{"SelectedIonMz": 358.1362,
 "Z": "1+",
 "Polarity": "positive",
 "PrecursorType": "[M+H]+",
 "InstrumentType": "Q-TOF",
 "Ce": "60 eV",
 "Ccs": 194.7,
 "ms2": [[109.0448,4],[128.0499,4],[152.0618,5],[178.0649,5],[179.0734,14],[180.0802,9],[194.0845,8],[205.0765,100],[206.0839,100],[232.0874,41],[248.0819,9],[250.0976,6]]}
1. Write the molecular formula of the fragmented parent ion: C22H17FN3O+
2. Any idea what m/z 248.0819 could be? C15H10N3O+
3. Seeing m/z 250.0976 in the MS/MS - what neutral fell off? C7H5F
4. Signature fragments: 109.0448 = fluorobenzyl
5. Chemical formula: C22H16FN3O
6. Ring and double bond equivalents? 16
7. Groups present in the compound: amide, benzene ring, pyridine, aryl fluoride
8. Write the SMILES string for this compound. C(=O)(NCc1ccccc1F)c1cc(-c2ccncc2)nc2ccccc12
